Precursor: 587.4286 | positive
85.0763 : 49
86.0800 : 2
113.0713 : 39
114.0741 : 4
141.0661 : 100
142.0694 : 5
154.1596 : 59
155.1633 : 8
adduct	[2M+H]+
formula	C16H27N3O2
smiles	C1CN(CC(=O)N2CCC(C3CCCC3)CC2)C(=O)CN1
name	1-[2-(4-cyclopentylpiperidin-1-yl)-2-oxoethyl]piperazin-2-one
instrument	Bruker timsTOF Pro 2
collision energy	60 eV
ccs	265.4
